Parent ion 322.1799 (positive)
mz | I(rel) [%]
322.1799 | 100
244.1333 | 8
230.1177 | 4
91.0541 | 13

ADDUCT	[M+H]+
NEUTRAL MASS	321.1729
FORMULA	C21H23NO2
NEUTRAL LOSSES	C6H6 (benzene) to 244.1333; C7H8 (toluene) to 230.1177
DIAGNOSTIC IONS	91.0541 = benzyl/tropylium
SMILES	c1cccc(CN2C(=O)c3cc(OC)ccc3C3CCCCC32)c1
INSTRUMENT	Orbitrap ID-X
COLLISION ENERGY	NCE 20%
